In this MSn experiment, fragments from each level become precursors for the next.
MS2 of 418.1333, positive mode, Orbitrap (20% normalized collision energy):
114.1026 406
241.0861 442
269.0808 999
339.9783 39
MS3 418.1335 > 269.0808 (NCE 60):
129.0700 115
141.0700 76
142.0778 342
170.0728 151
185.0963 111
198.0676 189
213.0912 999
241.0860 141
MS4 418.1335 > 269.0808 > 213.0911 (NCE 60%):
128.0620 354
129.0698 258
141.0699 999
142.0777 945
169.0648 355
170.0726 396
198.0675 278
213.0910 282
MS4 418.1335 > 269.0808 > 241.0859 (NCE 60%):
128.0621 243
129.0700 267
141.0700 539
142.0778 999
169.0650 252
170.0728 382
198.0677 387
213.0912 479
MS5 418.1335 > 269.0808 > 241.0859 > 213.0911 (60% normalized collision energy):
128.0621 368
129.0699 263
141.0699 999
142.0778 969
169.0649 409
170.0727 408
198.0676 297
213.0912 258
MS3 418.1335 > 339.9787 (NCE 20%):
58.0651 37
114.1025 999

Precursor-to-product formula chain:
C21H24NO6S+ -(C5H11NO2S)-> C16H13O4+ -(C2O2)-> C14H13O2+
C21H24NO6S+ -(C5H11NO2S)-> C16H13O4+ -(CO)-> C15H13O3+ -(CO)-> C14H13O2+
ADDUCT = [M+H]+
FORMULA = C21H23NO6S
SMILES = Cc1coc2c1c(C)cc1oc(=O)c(CC(=O)NC3(C)CCS(=O)(=O)C3)c(C)c12
